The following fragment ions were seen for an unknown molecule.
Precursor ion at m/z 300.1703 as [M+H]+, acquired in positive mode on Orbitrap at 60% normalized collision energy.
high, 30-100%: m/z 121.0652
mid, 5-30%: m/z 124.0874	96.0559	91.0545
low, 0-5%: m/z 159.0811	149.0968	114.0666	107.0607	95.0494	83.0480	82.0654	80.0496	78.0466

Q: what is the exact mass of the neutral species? 299.1634
Give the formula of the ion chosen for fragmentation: C17H22N3O2+
Write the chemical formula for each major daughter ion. 124.0874 C6H10N3+, 121.0652 C8H9O+, 96.0559 C4H6N3+, 95.0494 C6H7O+, 91.0545 C7H7+
Propose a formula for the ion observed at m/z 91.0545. C7H7+
Lost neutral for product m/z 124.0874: C11H12O2
Are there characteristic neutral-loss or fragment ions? 121.0652 = methoxybenzyl, 91.0545 = benzyl/tropylium
What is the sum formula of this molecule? C17H21N3O2
DBE: 9
Does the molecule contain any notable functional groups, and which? amide; methoxy; benzene ring; pyrazole
Structure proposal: COc1ccc(CC(C)C(=O)Nc2cc(C3CC3)[nH]n2)cc1
